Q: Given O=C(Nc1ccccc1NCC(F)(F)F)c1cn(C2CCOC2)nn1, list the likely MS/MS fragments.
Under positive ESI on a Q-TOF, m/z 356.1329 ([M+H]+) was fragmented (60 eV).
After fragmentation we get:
- 71.049 (25)
- 92.050 (21)
- 118.053 (21)
- 119.061 (100)
- 129.046 (25)
- 131.061 (58)
- 132.068 (54)
- 142.047 (35)
- 143.061 (21)
- 146.072 (71)
- 147.056 (22)
- 148.064 (20)
- 149.052 (31)
- 162.059 (29)
- 174.067 (53)
- 181.059 (49)
- 196.087 (22)
- 201.064 (85)
- 213.064 (20)
